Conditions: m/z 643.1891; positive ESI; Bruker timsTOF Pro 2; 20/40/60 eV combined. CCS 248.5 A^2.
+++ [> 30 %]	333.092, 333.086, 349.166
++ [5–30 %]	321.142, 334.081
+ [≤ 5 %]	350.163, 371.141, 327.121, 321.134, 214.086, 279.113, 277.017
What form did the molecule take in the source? [2M+Na]+
What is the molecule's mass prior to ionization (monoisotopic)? 310.0987
Which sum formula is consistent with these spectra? C14H18N2O4S
Notes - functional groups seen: sulfone, phenol, benzene ring
Record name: 4-[1-(3-tert-butyl-1,2,4-oxadiazol-5-yl)ethanesulfonyl]phenol
In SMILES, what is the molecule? CC(c1nc(C(C)(C)C)no1)S(=O)(=O)c1ccc(O)cc1
